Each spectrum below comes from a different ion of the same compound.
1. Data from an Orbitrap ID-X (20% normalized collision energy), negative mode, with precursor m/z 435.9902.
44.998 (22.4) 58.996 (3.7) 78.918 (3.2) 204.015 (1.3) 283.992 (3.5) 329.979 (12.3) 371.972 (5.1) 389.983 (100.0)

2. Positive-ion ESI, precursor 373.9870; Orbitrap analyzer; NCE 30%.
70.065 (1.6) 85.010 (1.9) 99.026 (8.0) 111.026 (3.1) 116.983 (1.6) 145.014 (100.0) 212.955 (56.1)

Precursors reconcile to 390.9920 from 435.9902 as [M+HCOO]-; 390.9903 from 373.9870 as [M+H-H2O]+.
From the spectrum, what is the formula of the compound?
C14H18BrNO3S2
For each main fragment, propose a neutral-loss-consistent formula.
from the [M+H-H2O]+ precursor, 212.955 C8H6BrO2+, 145.014 C6H9S2+, 111.026 C6H7S+, 99.026 C5H7S+
SMILES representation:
COc1ccc(Br)c(C(=O)NCC2(O)CSCCSC2)c1
Record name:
2-Bromo-N-[(6-hydroxy-1,4-dithiepan-6-yl)methyl]-5-methoxybenzamide
